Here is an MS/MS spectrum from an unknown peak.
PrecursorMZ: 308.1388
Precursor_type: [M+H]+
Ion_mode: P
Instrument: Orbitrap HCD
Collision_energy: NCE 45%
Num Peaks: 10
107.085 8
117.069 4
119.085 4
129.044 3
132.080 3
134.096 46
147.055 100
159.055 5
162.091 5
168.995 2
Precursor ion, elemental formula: C18H18N3O2+
Give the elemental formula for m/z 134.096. C9H12N+
Proposed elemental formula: C18H17N3O2
IHD? 12
In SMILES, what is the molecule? Cc1ccc(C)c(NC(=O)Cn2cnc3ccccc3c2=O)c1
